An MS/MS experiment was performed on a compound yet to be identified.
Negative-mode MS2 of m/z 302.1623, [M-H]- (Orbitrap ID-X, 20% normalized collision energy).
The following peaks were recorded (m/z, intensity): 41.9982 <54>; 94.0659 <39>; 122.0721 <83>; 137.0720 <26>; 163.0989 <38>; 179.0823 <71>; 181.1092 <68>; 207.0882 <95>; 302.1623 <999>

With [M-H]- as the ion type, we get M = 302.1623 + 1.0073 = 303.1696.
Within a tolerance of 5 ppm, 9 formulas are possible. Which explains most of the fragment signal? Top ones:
C15H21N5O2 +0.2 ppm, 100%
C10H22ClN9 +3.0 ppm, 74%
C12H22FN5O3 -3.6 ppm, 80%
Formula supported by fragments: C15H21N5O2, +0.2 ppm, RDBE 8.
Main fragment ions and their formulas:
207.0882 C9H11N4O2-, loss of C6H9N
181.1092 C8H13N4O-, loss of C7H7NO
179.0823 C9H11N2O2-, loss of C6H9N3
122.0721 C6H8N3-, loss of C9H12N2O2
41.9982 CNO-, loss of C14H20N4O; cyanate
Substructures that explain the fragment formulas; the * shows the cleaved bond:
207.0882 *C(=O)NCC1CCC(c2n[nH]c(C)n2)O1
181.1092 *NCC1CCC(c2n[nH]c(C)n2)O1
179.0823 *OC(*)CNC(=O)c1[nH]c(C)cc1C
122.0721 *CCC(*)c1n[nH]c(C)n1
The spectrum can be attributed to 3,5-dimethyl-N-{[(2R,5S)-5-(3-methyl-1H-1,2,4-triazol-5-yl)oxolan-2-yl]methyl}-1H-pyrrole-2-carboxamide, C15H21N5O2, Cc1cc(C)c(C(=O)NCC2CCC(c3n[nH]c(C)n3)O2)[nH]1.
